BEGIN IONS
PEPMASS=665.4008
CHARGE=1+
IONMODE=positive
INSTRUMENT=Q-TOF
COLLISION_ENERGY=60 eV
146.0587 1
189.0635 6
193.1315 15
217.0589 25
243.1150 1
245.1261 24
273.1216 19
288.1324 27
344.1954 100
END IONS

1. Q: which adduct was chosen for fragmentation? [2M+Na]+
2. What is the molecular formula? C17H27N3O3
3. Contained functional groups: amide, pyrrolidine
4. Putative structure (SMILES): CCC(C)c1cc(C(=O)NC(C(=O)N2CCCC2)C(C)C)on1
5. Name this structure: 3-(butan-2-yl)-N-[(2S)-3-methyl-1-oxo-1-(pyrrolidin-1-yl)butan-2-yl]-1,2-oxazole-5-carboxamide
